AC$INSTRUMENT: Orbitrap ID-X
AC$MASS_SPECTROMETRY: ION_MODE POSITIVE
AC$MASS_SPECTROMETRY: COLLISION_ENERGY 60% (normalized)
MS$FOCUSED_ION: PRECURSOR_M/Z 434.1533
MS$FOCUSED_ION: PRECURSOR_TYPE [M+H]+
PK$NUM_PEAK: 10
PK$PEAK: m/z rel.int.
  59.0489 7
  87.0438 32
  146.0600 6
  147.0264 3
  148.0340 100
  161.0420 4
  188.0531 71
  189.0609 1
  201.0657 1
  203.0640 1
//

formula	C24H23N3O3S
smiles	Cc1ccc(-c2csc(Cn3nc(CC4OCCCO4)c4ccccc4c3=O)n2)cc1
name	PHT-7.3
